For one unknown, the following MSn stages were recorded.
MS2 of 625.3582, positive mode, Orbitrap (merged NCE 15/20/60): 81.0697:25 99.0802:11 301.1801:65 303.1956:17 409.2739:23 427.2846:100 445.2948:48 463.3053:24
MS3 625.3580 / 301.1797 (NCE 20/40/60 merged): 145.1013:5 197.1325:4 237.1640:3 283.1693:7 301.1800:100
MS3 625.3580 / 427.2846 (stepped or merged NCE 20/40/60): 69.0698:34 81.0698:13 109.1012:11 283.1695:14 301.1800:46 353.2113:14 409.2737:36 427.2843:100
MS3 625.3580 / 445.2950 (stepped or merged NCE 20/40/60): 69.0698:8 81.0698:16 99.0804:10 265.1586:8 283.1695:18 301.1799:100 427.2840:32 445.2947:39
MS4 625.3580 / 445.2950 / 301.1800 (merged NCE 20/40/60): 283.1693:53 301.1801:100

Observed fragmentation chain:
C33H53O11+, minus C14H28O8 gives C19H25O3+
C33H53O11+, minus C6H14O7 gives C27H39O4+
C33H53O11+, minus C6H12O6 gives C27H41O5+, minus C8H16O2 gives C19H25O3+
{"adduct": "[M+H-H2O]+", "formula": "C33H54O12", "smiles": "C1CC(C(C)(O)C(O)CCC(C)(C)OC2OC(CO)C(O)C(O)C2O)C2(C)CCC3C(=CC(=O)C4CC(O)C(O)CC43C)C12O", "reported_from": "Rhaponticum carthamoides, Pfaffia iresinoides"}
